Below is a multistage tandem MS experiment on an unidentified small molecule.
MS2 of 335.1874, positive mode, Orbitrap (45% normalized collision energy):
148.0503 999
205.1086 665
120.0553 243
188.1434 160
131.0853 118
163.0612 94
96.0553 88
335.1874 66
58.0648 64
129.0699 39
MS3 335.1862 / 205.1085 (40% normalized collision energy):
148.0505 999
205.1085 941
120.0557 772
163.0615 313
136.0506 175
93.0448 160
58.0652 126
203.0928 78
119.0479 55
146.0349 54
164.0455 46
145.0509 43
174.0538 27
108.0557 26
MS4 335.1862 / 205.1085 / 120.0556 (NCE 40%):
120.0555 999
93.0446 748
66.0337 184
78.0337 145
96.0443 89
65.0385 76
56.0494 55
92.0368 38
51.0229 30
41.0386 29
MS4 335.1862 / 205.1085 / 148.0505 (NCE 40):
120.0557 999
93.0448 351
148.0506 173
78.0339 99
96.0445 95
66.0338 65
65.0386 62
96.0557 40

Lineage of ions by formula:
C20H23N4O+, minus C10H10 gives C10H13N4O+, minus C4H7NO gives C6H6N3+
C20H23N4O+, minus C10H10 gives C10H13N4O+, minus C3H7N gives C7H6N3O+
1. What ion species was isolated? [M+H]+
2. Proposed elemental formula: C20H22N4O
3. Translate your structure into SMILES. CCCN(C(=O)c1ccc2nncn2c1)C1CCc2ccccc2C1
